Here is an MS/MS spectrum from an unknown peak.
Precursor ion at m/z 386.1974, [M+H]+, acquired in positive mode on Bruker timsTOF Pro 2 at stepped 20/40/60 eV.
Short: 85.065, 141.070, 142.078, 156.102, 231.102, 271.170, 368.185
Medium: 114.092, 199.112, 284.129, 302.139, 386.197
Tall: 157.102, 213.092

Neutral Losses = H2O (water) to 368.185
Formula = C22H27NO5
Smiles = CC(C)c1cccc(-c2ccc(C(=O)N(CCC(=O)O)C3CCOCC3)o2)c1
